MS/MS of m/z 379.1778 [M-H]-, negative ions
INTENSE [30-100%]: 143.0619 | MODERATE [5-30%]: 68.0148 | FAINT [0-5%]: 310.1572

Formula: C21H24N4O3. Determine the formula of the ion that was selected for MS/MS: C21H23N4O3-. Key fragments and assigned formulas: 143.0619 C9H7N2-; 68.0148 C3H2NO-. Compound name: rac-N-[(1R,2R)-2-hydroxy-4-[(2-phenyl-1H-imidazol-1-yl)methyl]cyclopentyl]-3-(1,2-oxazol-4-yl)propanamide. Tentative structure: O=C(CCc1cnoc1)NC1CC(Cn2ccnc2-c2ccccc2)CC1O. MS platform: Bruker timsTOF Pro 2. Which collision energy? 40 eV. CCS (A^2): 196.2.
